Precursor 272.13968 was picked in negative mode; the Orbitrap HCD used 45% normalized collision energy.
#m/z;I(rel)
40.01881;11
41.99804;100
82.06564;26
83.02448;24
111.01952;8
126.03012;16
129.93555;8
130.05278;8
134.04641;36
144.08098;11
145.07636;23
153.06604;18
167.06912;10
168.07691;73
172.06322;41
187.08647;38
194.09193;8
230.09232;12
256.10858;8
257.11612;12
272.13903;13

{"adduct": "[M-H]-", "neutral_mass": "273.1477", "formula": "C15H19N3O2", "fragments": "257.11612 C14H15N3O2-; 230.09232 C12H12N3O2-; 168.07691 C7H10N3O2-; 153.06604 C7H9N2O2-; 126.03012 C4H4N3O2-; 83.02448 C3H3N2O-; 41.99804 CNO-; 40.01881 C2H2N-", "name": "Mavacamten", "smiles": "CC(Nc1cc(=O)n(C(C)C)c(=O)[nH]1)c1ccccc1"}
